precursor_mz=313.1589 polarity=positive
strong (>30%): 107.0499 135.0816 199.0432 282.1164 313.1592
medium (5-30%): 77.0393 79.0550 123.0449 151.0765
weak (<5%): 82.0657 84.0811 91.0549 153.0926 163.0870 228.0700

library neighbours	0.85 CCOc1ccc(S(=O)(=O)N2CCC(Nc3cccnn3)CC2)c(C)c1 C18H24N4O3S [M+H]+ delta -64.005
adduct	[M+H]+
neutral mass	312.1508
candidate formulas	C15H22ClFN4 (-0.3 ppm), C23H20O (+0.7 ppm), C13H18F2N6O (+1.9 ppm), C15H24N2O3S (+2.8 ppm), C10H25ClN6OS (+5.5 ppm); 34 CHNOPSFCl formulas within 10 ppm
formula	C15H24N2O3S
diagnostic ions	77.0393 = phenyl
groups	secondary amine, sulfonamide, benzene ring, piperidine
smiles	CCOc1ccc(S(=O)(=O)N2CCCC(NC)C2)c(C)c1
name	1-(4-ethoxy-2-methylbenzenesulfonyl)-N-methylpiperidin-3-amine
instrument	Bruker timsTOF Pro 2
collision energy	20/40/60 eV combined
ccs	174.3
